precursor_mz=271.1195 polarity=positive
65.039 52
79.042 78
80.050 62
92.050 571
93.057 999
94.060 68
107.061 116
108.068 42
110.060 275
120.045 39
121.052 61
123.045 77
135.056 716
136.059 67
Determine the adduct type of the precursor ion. [M+H]+. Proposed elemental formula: C14H14N4O2. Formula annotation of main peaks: 135.056 C7H7N2O+, 107.061 C6H7N2+, 93.057 C6H7N+, 92.050 C6H6N+, 79.042 C5H5N+. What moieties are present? pyridine, furan. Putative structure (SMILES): Cc1cc(-c2nnc(NCc3cccnc3)o2)c(C)o1. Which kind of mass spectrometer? Bruker timsTOF Pro 2. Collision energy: 40 eV. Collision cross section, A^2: 172.1.
